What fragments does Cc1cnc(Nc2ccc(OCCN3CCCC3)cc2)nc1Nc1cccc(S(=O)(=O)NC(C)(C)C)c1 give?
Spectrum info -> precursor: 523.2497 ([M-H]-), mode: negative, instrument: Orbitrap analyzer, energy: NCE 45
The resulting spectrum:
m/z | 132.0320 | 136.0428 | 230.1284 | 288.1004 | 289.1083 | 290.1161 | 346.1659 | 353.0698 | 410.1278 | 424.1432 | 425.1512 | 523.2477
Intensity | 34 | 9 | 13 | 6 | 11 | 17 | 5 | 13 | 21 | 10 | 100 | 9
ion | - | - | - | - | - | - | C20H20N5O- | C17H13N4O3S- | C20H20N5O3S- | - | - | C27H35N6O3S-
